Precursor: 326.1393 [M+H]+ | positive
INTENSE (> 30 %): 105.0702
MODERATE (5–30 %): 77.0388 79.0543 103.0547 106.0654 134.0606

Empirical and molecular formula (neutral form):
C19H19NO4
Index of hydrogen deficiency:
11
What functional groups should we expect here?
ester; amide; methoxy; benzene ring
Proposed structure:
COC(=O)C1CN(C(=O)Cc2ccc(C)cc2)c2ccccc2O1
MS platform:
Bruker timsTOF Pro 2
Energy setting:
60 eV
Collision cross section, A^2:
172.3
